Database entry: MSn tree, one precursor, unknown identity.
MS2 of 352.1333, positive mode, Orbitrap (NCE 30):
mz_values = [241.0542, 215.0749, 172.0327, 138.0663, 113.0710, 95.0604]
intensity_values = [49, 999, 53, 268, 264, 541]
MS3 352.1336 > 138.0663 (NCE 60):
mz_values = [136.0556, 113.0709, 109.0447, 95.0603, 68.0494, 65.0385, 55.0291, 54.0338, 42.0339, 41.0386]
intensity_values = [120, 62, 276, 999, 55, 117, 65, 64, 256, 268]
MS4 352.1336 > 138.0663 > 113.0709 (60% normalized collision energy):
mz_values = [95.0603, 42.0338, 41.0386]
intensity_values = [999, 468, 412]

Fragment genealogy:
C16H20ClFN5O+ -(C10H12ClFN2)-> C6H8N3O+
Adduct	[M+H]+
Formula	C16H19ClFN5O
Smiles	Cc1cc(CNC(=O)N2CCN(c3ccc(F)cc3Cl)CC2)n[nH]1
